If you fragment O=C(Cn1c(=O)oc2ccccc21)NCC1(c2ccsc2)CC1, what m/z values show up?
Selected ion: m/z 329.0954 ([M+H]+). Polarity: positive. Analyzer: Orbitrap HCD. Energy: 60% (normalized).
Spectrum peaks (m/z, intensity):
Product m/z,Relative
58.9947,21
95.0487,57
97.0102,73
103.0538,24
105.0443,23
109.0102,44
137.0415,28
148.0389,100
